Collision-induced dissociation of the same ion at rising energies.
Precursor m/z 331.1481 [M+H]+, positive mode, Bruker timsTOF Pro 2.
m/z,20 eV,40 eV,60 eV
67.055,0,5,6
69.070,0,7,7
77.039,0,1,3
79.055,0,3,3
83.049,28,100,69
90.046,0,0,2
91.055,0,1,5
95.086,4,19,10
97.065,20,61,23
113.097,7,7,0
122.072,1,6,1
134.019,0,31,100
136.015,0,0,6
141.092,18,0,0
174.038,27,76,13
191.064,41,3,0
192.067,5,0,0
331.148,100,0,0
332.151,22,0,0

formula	C18H22N2O2S
smiles	CC(C(=O)NCc1nc(-c2ccccc2)cs1)C1CCOCC1
name	2-(oxan-4-yl)-N-[(4-phenyl-1,3-thiazol-2-yl)methyl]propanamide
